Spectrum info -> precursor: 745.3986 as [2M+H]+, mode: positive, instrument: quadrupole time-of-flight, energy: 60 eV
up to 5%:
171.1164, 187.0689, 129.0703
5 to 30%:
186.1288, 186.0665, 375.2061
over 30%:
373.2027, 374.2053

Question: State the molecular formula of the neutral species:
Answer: C23H24N4O
Question: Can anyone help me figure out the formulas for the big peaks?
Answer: 373.2027 C23H25N4O+; 186.1288 C13H16N+; 186.0665 C10H8N3O+
Question: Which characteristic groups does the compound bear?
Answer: amide, benzene ring, piperidine, pyrrolidine
Question: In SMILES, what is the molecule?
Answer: Cc1nc(-c2ccc(C(=O)N3C4CCC3CC(c3ccccc3)C4)cc2)n[nH]1
